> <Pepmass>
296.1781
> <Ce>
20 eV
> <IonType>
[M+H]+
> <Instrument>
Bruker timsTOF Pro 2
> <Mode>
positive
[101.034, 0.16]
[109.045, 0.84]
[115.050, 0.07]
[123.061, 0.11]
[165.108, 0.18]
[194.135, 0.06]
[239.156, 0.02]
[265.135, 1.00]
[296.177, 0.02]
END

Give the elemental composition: C15H22FN3O2. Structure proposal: CNC(=O)NC(=O)CNC(Cc1ccc(F)cc1)C(C)C.
